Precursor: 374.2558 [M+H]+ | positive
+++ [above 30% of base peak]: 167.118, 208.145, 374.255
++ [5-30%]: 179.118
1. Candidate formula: C20H31N5O2
2. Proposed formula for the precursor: C20H32N5O2+
3. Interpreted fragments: 208.145 C11H18N3O+; 179.118 C10H15N2O+; 167.118 C9H15N2O+
4. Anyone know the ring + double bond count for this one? 8
5. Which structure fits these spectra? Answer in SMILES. CCc1noc(C2CCC(NCC3CCOC3c3ccnn3CC)CC2)n1
6. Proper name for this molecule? 4-(3-ethyl-1,2,4-oxadiazol-5-yl)-N-{[(2R,3S)-2-(1-ethyl-1H-pyrazol-5-yl)oxolan-3-yl]methyl}cyclohexan-1-amine
7. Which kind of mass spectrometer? Bruker timsTOF Pro 2
8. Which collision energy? 20 eV
9. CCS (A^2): 187.0
